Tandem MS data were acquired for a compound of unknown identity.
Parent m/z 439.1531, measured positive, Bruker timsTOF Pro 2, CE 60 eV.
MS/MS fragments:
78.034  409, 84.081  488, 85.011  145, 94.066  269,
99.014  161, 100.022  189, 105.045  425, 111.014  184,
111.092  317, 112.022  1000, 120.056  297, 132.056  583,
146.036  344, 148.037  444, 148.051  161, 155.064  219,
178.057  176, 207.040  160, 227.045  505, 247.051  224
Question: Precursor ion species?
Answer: [M+H]+
Question: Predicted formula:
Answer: C19H21F3N6OS
Question: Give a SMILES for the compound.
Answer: CN(C)Cc1cnc(CN2CCC(c3nc(-c4cccnc4)no3)(C(F)(F)F)C2)s1
